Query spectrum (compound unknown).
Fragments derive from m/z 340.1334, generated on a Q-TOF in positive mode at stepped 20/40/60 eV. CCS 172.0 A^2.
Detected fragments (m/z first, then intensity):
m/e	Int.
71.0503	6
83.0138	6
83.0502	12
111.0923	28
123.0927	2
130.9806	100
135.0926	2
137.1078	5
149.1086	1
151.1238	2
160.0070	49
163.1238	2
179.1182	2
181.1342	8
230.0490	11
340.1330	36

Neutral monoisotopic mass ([M+H]+): 340.1334 - 1.0073 = 339.1261 Da
For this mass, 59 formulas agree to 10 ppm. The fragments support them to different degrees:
C14H19FN5O2P +0.2 ppm, 100%
C12H22FN3O5S -0.9 ppm, 100%
C15H21N3O4S +2.5 ppm, 100%
Coverage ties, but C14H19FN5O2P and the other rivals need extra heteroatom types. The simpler C15H21N3O4S is right (+2.5 ppm; RDBE 7).
Peak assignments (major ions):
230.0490 C9H12NO4S+, loss of C6H10N2
160.0070 C5H6NO3S+, loss of C10H16N2O
130.9806 C4H3O3S+, loss of C11H19N3O
111.0923 C6H11N2+, loss of C9H11NO4S
83.0502 C5H7O+, loss of C10H15N3O3S
Suggested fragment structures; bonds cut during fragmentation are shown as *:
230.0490 *C1OCCC1CNS(=O)(=O)c1ccoc1
160.0070 *CNS(=O)(=O)c1ccoc1
130.9806 *S(=O)(=O)c1ccoc1
111.0923 *c1c(C)nn(C)c1C
Compound: Cc1nn(C)c(C)c1C1OCCC1CNS(=O)(=O)c1ccoc1; Formula: C15H21N3O4S
